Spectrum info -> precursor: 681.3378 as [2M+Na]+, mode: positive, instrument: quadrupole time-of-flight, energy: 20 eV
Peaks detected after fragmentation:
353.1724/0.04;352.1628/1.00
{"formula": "C18H23N3O3", "precursor_ion": "C36H46N6NaO6+", "fragments": "352.1628 C18H23N3NaO3+"}
